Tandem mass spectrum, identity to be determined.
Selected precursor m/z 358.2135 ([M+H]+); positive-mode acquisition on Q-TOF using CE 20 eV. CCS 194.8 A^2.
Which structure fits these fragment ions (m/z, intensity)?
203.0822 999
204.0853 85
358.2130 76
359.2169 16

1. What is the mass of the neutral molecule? 357.2052
2. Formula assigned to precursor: C20H28N3O3+
3. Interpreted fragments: 203.0822 C11H11N2O2+
4. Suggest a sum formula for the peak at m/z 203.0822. C11H11N2O2+
5. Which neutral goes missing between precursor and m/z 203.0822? C9H17NO
6. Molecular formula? C20H27N3O3
7. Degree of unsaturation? 9
8. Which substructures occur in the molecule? amide, lactam, aniline nitrogen, benzene ring, piperidine
9. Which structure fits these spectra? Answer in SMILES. CC1C(=O)Nc2cc(C(=O)N3CCC(C4CCCO4)CC3)ccc2N1C
